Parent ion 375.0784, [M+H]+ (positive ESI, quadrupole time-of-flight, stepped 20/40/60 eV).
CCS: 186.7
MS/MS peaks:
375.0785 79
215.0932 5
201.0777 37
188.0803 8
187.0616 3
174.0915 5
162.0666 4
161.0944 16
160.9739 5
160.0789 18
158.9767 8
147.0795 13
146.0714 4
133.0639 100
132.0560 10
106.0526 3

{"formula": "C18H16Cl2N4O", "smiles": "C1CC1N(Cc1ccc(Cl)c(Cl)c1)C(=O)c1cnc2c(c1)ncn2C"}
